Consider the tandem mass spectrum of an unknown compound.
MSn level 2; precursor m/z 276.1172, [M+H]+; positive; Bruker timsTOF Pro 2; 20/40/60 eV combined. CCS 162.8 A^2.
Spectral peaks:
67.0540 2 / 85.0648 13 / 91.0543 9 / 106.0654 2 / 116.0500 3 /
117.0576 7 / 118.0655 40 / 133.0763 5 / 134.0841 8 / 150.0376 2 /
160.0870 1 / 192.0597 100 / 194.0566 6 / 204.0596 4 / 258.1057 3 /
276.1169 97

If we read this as [M+H]+, the neutral should be 276.1172 - 1.0073 = 275.1099 Da.
Formula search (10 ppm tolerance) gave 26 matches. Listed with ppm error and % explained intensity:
C14H17N3OS +2.5 ppm, 96%
C11H15F2N3O3 +6.5 ppm, 94%
C7H14FN9S +8.1 ppm, 88%
Top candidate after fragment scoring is C14H17N3OS at +2.5 ppm with RDBE 8.
Fragment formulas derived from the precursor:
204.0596 C10H10N3S+, loss of C4H8O
192.0597 C9H10N3S+, loss of C5H8O
91.0543 C7H7+, loss of C7H11N3OS
85.0648 C5H9O+, loss of C9H9N3S
Each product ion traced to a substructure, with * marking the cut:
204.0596 *CSc1nnc(-c2ccc(C)cc2)[nH]1
192.0597 *Sc1nnc(-c2ccc(C)cc2)[nH]1
91.0543 *c1ccc(C)cc1
85.0648 *CC1CCCO1
Structure: Cc1ccc(-c2nnc(SCC3CCCO3)[nH]2)cc1 (C14H17N3OS).
